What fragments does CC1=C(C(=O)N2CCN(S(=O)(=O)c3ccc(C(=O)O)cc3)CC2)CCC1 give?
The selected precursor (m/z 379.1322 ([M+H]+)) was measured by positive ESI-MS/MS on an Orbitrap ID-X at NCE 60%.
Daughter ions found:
# high
79.054, 81.070, 109.065
# low
53.038
